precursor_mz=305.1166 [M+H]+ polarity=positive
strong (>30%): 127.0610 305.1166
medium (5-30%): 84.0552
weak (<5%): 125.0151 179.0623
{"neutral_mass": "304.1091", "formula": "C15H17ClN4O", "fragments": "127.0610 C4H7N4O+, 84.0552 C3H6N3+", "rdbe": "9", "smiles": "Cn1nncc1C(=O)NC(c1ccc(Cl)cc1)C1CCC1", "instrument": "Orbitrap ID-X", "collision_energy": "20% (normalized)"}
